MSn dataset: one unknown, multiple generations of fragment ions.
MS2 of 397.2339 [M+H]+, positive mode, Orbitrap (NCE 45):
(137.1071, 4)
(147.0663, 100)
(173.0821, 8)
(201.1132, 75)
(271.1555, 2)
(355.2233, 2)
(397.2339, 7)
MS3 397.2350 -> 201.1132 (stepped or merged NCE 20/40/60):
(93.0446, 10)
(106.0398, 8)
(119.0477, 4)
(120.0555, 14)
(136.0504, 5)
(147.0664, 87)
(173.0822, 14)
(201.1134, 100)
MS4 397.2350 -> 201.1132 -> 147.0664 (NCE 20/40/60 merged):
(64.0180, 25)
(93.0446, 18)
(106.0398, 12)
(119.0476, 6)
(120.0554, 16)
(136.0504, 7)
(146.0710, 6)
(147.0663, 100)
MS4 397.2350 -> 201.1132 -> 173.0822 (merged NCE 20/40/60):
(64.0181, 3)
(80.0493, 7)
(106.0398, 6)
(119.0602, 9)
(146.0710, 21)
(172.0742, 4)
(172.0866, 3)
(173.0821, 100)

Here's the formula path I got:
C21H29N6O2+ -(C10H16N2O2)-> C11H13N4+ -(C4H6)-> C7H7N4+
C21H29N6O2+ -(C10H16N2O2)-> C11H13N4+ -(C2H4)-> C9H9N4+
1. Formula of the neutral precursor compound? C21H28N6O2
2. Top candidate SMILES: CC(=O)N1CCN(CC#CCOC2CCN(c3nccn4nccc34)CC2)CC1
3. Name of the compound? 1-(4-{4-[(1-{pyrazolo[1,5-a]pyrazin-4-yl}piperidin-4-yl)oxy]but-2-yn-1-yl}piperazin-1-yl)ethan-1-one
